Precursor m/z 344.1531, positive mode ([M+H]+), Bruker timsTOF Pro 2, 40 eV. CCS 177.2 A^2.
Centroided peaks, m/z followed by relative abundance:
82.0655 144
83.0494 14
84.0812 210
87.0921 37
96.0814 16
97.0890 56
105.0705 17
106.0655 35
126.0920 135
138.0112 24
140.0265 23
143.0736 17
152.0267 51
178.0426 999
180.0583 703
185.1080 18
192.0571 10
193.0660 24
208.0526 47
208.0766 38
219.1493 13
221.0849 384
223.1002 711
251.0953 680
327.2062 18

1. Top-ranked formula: C19H22ClN3O
2. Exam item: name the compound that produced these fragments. 1-(2-chlorophenyl)-3-{methyl[2-(pyridin-2-yl)ethyl]amino}piperidin-2-one
3. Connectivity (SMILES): CN(CCc1ccccn1)C1CCCN(c2ccccc2Cl)C1=O
